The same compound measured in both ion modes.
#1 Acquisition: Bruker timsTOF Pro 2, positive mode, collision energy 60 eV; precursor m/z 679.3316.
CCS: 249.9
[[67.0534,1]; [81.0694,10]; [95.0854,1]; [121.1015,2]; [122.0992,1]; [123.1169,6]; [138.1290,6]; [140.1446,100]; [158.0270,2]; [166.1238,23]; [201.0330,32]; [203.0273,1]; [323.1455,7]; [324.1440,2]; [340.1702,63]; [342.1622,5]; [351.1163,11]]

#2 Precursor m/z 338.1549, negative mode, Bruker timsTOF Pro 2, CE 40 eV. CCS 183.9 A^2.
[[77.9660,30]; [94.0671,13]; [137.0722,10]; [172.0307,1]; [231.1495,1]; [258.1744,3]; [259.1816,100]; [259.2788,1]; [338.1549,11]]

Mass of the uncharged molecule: 339.1622 from 679.3316 as [2M+H]+; 339.1622 from 338.1549 as [M-H]-.
formula	C16H25N3O3S
fragments	from the [2M+H]+ precursor, 201.0330 C7H9N2O3S+; 166.1238 C10H16NO+; 140.1446 C9H18N+; 123.1169 C9H15+; 81.0694 C6H9+
name	5-(2-cyclopentylpyrrolidine-1-carbonyl)-2,4-dimethyl-1H-pyrrole-3-sulfonamide
smiles	Cc1[nH]c(C(=O)N2CCCC2C2CCCC2)c(C)c1S(N)(=O)=O
